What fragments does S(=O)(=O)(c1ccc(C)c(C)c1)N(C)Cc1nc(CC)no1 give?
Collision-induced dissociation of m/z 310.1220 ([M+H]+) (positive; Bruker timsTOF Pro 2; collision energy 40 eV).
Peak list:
Big peaks:
105.070 [C8H9+]
Mid-size peaks:
77.039 [C6H5+] 79.055 103.055 [C8H7+] 169.032 [C8H9O2S+]
Small peaks:
133.077
Collision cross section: 170.6
